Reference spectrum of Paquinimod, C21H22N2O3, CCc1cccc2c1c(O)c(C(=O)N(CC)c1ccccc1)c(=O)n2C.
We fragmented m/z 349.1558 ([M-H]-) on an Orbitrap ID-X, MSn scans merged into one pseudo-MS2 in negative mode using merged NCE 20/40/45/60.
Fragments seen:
strong (>30%): 92.050 [C6H6N-] 118.066 [C8H8N-] 120.082 [C8H10N-] 349.154 [C21H21N2O3-]
medium (5-30%): 93.034 116.050 [C8H6N-] 202.087 [C12H12NO2-]
